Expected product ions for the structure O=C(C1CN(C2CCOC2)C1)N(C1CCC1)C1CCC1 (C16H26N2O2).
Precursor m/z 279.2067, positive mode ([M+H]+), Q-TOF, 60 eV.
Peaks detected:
67.0420 (25) "C4H5N+"
69.0336 (148) "C4H5O+"
70.0647 (25) "C4H8N+"
71.0494 (33) "C4H7O+"
72.0445 (69) "C3H6NO+"
72.0811 (1000) "C4H10N+"
82.0650 (80) "C5H8N+"
84.0447 (36) "C4H6NO+"
84.0809 (89) "C5H10N+"
100.0758 (199) "C5H10NO+"
110.0966 (22) "C7H12N+"
126.0913 (37) "C7H12NO+"
CCS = 171.7
